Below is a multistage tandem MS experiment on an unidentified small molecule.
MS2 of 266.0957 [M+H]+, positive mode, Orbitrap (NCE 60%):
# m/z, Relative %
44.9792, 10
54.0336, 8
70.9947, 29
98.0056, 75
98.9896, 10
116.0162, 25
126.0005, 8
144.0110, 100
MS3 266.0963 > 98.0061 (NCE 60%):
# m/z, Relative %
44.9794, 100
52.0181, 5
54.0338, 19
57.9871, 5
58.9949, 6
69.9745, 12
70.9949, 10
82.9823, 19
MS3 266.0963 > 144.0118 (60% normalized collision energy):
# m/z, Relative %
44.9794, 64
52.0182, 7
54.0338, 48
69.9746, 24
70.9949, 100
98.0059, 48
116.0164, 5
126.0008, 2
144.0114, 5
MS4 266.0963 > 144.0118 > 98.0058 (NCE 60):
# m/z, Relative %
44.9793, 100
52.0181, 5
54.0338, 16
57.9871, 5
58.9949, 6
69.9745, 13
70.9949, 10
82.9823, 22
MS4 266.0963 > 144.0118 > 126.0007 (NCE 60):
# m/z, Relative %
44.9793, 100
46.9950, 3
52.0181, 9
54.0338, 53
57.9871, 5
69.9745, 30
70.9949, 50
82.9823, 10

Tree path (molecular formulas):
C12H16N3O2S+ -(C8H12N2O2)-> C4H4NS+
formula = C12H15N3O2S
smiles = Cc1cc(C(=O)N2CCC3(CNC(=O)C3)C2)ns1
